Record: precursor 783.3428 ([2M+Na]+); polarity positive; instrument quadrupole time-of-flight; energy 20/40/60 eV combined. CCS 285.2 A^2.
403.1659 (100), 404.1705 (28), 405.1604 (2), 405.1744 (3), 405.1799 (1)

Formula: C19H28N2O4S
Rdbe: 7
